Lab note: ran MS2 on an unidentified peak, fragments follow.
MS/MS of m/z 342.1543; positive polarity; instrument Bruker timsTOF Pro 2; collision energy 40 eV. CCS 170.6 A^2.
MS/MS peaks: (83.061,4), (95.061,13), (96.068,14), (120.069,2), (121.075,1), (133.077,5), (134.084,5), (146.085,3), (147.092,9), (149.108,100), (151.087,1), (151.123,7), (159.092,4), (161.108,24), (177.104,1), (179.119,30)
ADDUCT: [M+H]+
FRAGMENTS: 179.119 C10H15N2O+; 151.123 C9H15N2+; 95.061 C5H7N2+
FORMULA: C15H18F3N5O
RDBE: 8
SMILES: Cn1ccnc1C(Nc1nccc(C(F)(F)F)n1)C1CCOCC1
